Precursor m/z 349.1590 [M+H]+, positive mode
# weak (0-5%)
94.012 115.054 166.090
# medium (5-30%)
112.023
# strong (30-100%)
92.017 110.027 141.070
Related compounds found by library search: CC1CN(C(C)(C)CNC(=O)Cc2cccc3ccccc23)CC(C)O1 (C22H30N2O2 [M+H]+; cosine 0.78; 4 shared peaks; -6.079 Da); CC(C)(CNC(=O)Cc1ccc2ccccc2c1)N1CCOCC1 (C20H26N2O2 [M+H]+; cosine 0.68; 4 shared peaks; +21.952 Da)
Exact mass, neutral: 348.1508
Neutral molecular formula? C18H24N2O3S
What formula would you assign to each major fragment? 166.090 C6H16NO2S+; 141.070 C11H9+; 110.027 C2H8NO2S+; 92.017 C2H6NOS+
rdbe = 8
Which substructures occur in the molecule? sulfone, urea, benzene ring
Structure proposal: CC(C)(C)S(=O)(=O)CCNC(=O)NCc1ccc2ccccc2c1
Instrument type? Bruker timsTOF Pro 2
Collision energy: 40 eV
CCS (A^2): 180.6
